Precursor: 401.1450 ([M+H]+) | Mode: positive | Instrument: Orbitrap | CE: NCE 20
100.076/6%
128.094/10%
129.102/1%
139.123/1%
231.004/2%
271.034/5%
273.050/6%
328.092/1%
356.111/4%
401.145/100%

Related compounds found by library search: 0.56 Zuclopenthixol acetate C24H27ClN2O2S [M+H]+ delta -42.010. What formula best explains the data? C22H25ClN2OS. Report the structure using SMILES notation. C(O)CN1CCN(CCC=C2c3ccccc3Sc3ccc(Cl)cc32)CC1. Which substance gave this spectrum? Zuclopenthixol.
